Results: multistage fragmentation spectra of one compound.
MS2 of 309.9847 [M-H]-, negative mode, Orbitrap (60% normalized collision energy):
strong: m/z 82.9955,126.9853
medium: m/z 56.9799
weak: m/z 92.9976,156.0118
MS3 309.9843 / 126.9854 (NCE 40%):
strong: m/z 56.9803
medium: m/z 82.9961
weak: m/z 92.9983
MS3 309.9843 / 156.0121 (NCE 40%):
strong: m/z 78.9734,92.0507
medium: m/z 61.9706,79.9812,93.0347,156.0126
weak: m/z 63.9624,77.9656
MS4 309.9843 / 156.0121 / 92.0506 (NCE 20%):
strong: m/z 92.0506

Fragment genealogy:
C12H8NO5S2-, minus C7H5NO3S gives C5H3O2S-
C12H8NO5S2-, minus C6H2O3S gives C6H6NO2S-
formula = C12H9NO5S2
smiles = O=C(O)c1ccc(C(=O)NS(=O)(=O)c2ccccc2)s1
